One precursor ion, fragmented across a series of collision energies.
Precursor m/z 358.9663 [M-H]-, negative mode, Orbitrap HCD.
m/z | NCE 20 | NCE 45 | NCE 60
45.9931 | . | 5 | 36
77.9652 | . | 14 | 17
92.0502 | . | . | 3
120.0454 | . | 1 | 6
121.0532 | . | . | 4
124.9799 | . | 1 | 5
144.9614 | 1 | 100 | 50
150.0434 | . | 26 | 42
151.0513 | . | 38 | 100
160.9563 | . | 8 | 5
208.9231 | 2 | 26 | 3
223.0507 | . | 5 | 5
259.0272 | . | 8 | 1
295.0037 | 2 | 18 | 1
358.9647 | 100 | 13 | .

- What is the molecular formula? C13H10Cl2N2O4S
- Superclass/class: Benzene and substituted derivatives / Sulfanilides
- Structure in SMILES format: c1cc(NS(=O)(=O)c2cc(Cl)ccc2Cl)c(C)cc1[N+](=O)[O-]
